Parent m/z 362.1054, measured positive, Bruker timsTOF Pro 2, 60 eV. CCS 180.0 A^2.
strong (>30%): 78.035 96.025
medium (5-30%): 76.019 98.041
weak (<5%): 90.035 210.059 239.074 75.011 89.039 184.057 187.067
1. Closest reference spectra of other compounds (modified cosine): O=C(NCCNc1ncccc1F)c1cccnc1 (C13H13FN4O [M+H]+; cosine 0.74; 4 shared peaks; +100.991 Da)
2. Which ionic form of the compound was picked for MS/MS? [M+H]+
3. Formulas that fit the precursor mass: C19H12FN5O2 (+1.7 ppm), C19H20FNOS2 (+3.0 ppm), C13H14F3N5O4 (-4.6 ppm), C16H16FN5O2S (-7.6 ppm), C12H17FN5O5P (+8.3 ppm); 99 CHNOPSFCl formulas within 10 ppm
4. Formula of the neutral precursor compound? C19H12FN5O2
5. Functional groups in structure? amide; benzene ring; pyridine; aryl fluoride
6. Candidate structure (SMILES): O=C(Nc1ccccc1-c1noc(-c2ncccc2F)n1)c1ccccn1
7. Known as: N-{2-[5-(3-fluoropyridin-2-yl)-1,2,4-oxadiazol-3-yl]phenyl}pyridine-2-carboxamide
